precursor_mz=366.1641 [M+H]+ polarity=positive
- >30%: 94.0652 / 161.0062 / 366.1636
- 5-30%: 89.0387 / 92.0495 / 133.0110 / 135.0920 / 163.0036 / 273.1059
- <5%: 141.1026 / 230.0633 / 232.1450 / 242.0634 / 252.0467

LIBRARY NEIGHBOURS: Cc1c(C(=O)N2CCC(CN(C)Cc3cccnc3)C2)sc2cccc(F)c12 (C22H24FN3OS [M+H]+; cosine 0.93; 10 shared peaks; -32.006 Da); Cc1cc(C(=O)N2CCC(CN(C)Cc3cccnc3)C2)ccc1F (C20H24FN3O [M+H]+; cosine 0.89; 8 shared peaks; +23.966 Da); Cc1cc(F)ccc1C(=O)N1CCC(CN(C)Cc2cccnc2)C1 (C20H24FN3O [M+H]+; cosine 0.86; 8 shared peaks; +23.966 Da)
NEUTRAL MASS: 365.1562
FORMULA: C21H23N3OS
FRAGMENTS: 273.1059 C15H17N2OS+, 161.0062 C9H5OS+, 133.0110 C8H5S+, 94.0652 C6H8N+, 92.0495 C6H6N+
SMILES: CN(Cc1cccnc1)CC1CCN(C(=O)c2cc3ccccc3s2)C1
INSTRUMENT: Bruker timsTOF Pro 2
COLLISION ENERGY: stepped 20/40/60 eV
CCS: 183.9
